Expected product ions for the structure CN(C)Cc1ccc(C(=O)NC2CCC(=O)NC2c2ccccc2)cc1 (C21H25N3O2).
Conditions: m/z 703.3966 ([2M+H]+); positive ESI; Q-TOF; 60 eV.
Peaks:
91.0544 7 C7H7+
134.0618 10 C8H8NO+
162.0924 100 C10H12NO+
173.0983 7
173.1099 9 C11H13N2+
174.0895 7
189.1038 7 C11H13N2O+
Collision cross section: 267.3
